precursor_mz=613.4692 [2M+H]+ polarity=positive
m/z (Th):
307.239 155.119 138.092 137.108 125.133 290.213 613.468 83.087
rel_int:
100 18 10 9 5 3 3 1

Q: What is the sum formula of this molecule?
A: C18H30N2O2
Q: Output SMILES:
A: C1CC(NC(=O)C2CC(C)CC(C)(C)C2)C(C2CC2)NC1=O
Q: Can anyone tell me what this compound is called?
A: N-(2-cyclopropyl-6-oxopiperidin-3-yl)-3,3,5-trimethylcyclohexane-1-carboxamide
Q: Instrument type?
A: Bruker timsTOF Pro 2
Q: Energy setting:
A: stepped 20/40/60 eV
Q: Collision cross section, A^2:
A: 248.7
